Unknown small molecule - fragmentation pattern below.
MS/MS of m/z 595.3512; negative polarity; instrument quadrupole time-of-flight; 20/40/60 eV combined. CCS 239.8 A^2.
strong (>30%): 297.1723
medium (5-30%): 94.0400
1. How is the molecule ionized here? [2M-H]-
2. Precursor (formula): C34H43N8O2-
3. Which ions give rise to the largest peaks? 297.1723 C17H21N4O-; 94.0400 C4H4N3-
4. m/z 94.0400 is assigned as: C4H4N3-
5. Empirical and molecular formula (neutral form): C17H22N4O
6. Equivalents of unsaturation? 9
7. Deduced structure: Cc1cccc(C2(C(=O)NC(C)c3nc[nH]n3)CCCC2)c1
